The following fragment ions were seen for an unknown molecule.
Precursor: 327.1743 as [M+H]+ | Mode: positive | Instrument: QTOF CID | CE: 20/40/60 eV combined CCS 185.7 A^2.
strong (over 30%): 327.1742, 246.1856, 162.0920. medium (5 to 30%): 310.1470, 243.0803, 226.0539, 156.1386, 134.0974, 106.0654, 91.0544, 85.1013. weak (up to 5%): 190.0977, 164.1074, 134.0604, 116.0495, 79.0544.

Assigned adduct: [M+H]+. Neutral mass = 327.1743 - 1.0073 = 326.1670 Da.
Accurate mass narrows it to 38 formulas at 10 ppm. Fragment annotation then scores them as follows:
C16H24ClFN4 -1.0 ppm, 92%
C14H20F2N6O +1.1 ppm, 80%
C16H26N2O3S +1.9 ppm, 98%
C16H23FN2O4 +8.7 ppm, 89%
Selected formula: C16H26N2O3S (error +1.9 ppm, RDBE 5).
My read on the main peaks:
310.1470 C16H24NO3S+, loss of ammonia (H3N)
246.1856 C16H24NO+, loss of H3NO2S
162.0920 C10H12NO+, loss of C6H15NO2S
156.1386 C9H18NO+, loss of C7H9NO2S
91.0544 C7H7+, loss of C9H20N2O3S; benzyl/tropylium
The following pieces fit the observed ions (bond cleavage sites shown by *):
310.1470 *S(=O)(=O)c1ccc(CC(=O)N(CC)CC(CC)CC)cc1
246.1856 *c1ccc(CC(=O)N(CC)CC(CC)CC)cc1
162.0920 *c1ccc(CC(=O)N(*)CC)cc1
156.1386 *C(=O)N(CC)CC(CC)CC
So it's CCC(CC)CN(CC)C(=O)Cc1ccc(S(N)(=O)=O)cc1, which fits C16H26N2O3S.
